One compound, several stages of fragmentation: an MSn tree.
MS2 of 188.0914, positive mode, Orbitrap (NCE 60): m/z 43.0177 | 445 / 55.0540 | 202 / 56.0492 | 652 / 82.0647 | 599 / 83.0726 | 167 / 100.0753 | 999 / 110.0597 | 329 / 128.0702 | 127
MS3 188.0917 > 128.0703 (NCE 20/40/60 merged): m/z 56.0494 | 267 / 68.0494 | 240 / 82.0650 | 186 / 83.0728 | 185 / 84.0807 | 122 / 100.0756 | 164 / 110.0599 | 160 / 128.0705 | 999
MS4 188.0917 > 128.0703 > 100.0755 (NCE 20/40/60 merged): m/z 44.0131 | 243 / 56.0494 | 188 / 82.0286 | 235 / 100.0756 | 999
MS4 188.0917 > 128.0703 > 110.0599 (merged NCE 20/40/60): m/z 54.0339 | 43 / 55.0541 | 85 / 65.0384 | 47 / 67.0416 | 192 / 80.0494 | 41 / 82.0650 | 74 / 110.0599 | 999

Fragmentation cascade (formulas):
C8H14NO4+ -(C2H4O2)-> C6H10NO2+ -(CO)-> C5H10NO+
C8H14NO4+ -(C2H4O2)-> C6H10NO2+ -(H2O)-> C6H8NO+
Q: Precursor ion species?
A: [M+H]+
Q: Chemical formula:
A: C8H13NO4
Q: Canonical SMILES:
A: CC(=O)N1CCCC(O)(C(=O)O)C1
Q: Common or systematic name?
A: 1-acetyl-3-hydroxypiperidine-3-carboxylic acid
